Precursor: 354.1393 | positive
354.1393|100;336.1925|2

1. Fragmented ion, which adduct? [M+Na]+
2. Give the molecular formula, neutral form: C15H20F3N3O2
3. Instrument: Orbitrap ID-X
4. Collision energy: NCE 20%
